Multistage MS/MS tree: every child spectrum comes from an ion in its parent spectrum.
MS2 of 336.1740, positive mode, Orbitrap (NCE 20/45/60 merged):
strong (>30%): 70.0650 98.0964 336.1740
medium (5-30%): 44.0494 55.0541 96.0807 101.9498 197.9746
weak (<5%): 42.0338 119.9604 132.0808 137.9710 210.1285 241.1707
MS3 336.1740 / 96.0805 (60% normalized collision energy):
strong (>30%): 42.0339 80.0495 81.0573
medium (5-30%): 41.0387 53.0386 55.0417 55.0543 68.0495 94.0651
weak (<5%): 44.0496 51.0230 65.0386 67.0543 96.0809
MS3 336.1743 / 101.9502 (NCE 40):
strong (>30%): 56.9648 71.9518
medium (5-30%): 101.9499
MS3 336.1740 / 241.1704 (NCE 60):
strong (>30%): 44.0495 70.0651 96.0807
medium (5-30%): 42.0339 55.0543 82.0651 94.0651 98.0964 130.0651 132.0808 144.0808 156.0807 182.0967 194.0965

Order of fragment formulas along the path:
C17H26N3O2S+, minus C11H16N2O2S gives C6H10N+
C17H26N3O2S+, minus CH5NO2S gives C16H21N2+
Q: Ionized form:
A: [M+H]+
Q: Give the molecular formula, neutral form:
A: C17H25N3O2S
Q: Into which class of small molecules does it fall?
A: Organoheterocyclic compounds > Indoles and derivatives > Indoles
Q: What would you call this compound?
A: naratriptan
Q: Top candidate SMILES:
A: CNS(=O)(=O)CCc1ccc2[nH]cc(C3CCN(C)CC3)c2c1
